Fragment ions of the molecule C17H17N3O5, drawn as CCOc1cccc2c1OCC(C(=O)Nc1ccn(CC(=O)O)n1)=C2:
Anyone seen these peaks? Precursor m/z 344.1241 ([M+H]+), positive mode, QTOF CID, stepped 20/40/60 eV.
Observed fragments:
mass/charge	I(rel)	Annotation
122.036	29	C5H4N3O+
129.034	27	C9H5O+
147.045	49	C9H7O2+
157.029	18	C10H5O2+
168.042	27	C6H6N3O3+
175.040	31	C10H7O3+
203.072	93	C12H11O3+
252.078	22	C14H10N3O2+
290.114	26
326.114	19	C17H16N3O4+
344.125	100	C17H18N3O5+
